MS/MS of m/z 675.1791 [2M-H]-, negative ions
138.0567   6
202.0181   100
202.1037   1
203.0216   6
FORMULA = C15H18N2O5S
SMILES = CCN(c1ccc(O)cc1)S(=O)(=O)c1cc(C(=O)OC)n(C)c1
NAME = methyl 4-[ethyl(4-hydroxyphenyl)sulfamoyl]-1-methyl-1H-pyrrole-2-carboxylate
INSTRUMENT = Bruker timsTOF Pro 2
COLLISION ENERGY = 40 eV
CCS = 249.3
